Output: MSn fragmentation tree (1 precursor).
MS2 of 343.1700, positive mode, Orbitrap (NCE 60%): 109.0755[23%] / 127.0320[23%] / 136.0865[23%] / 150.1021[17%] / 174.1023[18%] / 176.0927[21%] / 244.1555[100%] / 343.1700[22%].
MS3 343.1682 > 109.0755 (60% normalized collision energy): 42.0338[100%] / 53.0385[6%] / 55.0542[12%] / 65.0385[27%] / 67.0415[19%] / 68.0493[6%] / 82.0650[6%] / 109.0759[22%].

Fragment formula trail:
C17H23N6S+ -(C11H14N4S)-> C6H9N2+
- Adduct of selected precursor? [M+H]+
- Chemical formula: C17H22N6S
- Which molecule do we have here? 4-[5-(3-cyclopropyl-1,2,4-thiadiazol-5-yl)-octahydropyrrolo[3,4-c]pyrrol-2-yl]-5,6-dimethylpyrimidine
- Annotation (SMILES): s1nc(C2CC2)nc1N1CC2CN(c3ncnc(C)c3C)CC2C1
